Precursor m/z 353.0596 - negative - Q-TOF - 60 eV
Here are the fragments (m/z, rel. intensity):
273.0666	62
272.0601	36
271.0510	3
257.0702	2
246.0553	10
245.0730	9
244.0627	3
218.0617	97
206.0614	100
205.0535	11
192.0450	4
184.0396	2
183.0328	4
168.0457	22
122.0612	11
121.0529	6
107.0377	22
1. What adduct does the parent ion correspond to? [M-H]-
2. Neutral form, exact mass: 354.0674
3. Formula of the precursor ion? C18H13N2O4S-
4. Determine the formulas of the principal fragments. 168.0457 C11H6NO-, 122.0612 C7H8NO-, 121.0529 C7H7NO-, 107.0377 C6H5NO-
5. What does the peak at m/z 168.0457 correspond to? C11H6NO-
6. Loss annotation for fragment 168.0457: C7H7NO3S
7. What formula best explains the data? C18H14N2O4S
8. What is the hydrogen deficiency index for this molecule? 13
9. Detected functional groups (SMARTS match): lactam; methoxy; aniline nitrogen; sulfonamide; benzene ring
10. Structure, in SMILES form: COc1cccc(NS(=O)(=O)c2ccc3c4c(cccc24)C(=O)N3)c1
